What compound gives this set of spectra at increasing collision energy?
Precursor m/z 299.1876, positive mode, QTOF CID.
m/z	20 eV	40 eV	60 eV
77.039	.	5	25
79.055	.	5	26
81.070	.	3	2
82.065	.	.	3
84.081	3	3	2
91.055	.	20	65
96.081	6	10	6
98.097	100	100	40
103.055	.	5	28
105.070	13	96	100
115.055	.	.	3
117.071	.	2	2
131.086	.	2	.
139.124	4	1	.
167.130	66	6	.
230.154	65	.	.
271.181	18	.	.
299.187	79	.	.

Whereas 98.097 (C6H12N+) is the most intense fragment under gentle conditions, 105.070 (C8H9+) prevails under harsh ones.
adduct	[M+H]+
fragments	230.154 C15H20NO+, 167.130 C8H15N4+, 105.070 C8H9+, 103.055 C8H7+, 98.097 C6H12N+, 96.081 C6H10N+, 91.055 C7H7+, 79.055 C6H7+
formula	C17H22N4O
smiles	O=C(CCc1ccccc1)N1CCCC(Cn2ccnn2)C1
